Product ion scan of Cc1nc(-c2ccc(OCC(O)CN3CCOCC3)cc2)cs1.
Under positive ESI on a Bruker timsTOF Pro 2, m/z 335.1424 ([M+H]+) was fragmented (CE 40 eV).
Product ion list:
strong (>30%): 100.0766
medium (5-30%): 230.0646 204.0486 192.0488 176.0546 174.0382 144.1027 135.0266 126.0921 86.0614
weak (<5%): 161.0436 128.1079 128.0630 98.0973 70.0662
CCS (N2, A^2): 186.5
